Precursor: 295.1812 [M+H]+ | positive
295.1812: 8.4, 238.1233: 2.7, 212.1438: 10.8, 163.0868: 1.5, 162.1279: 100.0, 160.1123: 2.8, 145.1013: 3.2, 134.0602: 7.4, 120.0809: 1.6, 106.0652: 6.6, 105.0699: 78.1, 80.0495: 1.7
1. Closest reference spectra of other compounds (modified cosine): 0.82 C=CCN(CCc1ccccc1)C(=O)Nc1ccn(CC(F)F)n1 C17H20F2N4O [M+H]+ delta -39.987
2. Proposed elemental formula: C19H22N2O
3. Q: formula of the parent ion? C19H23N2O+
4. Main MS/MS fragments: 162.1279 C11H16N+, 145.1013 C11H13+, 134.0602 C8H8NO+, 106.0652 C7H8N+, 105.0699 C8H9+
5. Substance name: N,3-dicyclopropyl-N-[(2-methylphenyl)methyl]-1H-pyrrole-2-carboxamide
6. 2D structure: O=C(c1[nH]ccc1C1CC1)N(Cc1ccccc1C)C1CC1
7. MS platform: Orbitrap ID-X
8. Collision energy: 20% (normalized)
